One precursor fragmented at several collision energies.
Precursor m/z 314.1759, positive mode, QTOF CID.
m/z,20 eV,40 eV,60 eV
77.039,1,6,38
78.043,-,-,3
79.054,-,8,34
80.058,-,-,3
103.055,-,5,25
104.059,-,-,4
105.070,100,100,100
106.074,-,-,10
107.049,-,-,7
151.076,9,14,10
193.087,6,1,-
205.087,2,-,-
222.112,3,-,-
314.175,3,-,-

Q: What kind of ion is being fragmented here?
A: [M+H]+
Q: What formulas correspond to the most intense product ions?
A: 151.076 C9H11O2+; 105.070 C8H9+; 103.055 C8H7+; 79.054 C6H7+; 77.039 C6H5+
Q: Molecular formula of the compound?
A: C19H23NO3
Q: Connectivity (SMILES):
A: COc1ccc(CCC(=O)NCc2ccc(C)cc2)cc1OC
Q: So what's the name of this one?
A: 3-(3,4-dimethoxyphenyl)-N-[(4-methylphenyl)methyl]propanamide
